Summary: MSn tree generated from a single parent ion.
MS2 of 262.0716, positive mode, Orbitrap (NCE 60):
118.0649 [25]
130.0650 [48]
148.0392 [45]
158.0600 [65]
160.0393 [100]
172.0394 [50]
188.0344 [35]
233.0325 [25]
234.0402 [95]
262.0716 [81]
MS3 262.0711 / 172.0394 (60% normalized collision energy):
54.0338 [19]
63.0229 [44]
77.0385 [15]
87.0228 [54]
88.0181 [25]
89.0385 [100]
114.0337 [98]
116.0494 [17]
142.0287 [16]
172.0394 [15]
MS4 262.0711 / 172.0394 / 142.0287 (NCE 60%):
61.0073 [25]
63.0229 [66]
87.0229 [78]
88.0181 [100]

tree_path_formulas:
C13H12NO5+, minus C3H6O3 gives C10H6NO2+, minus CH2O gives C9H4NO+
Q: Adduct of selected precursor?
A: [M+H]+
Q: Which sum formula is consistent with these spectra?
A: C13H11NO5
Q: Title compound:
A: oxolinic acid
Q: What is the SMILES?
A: CCn1cc(C(=O)O)c(=O)c2cc3c(cc21)OCO3
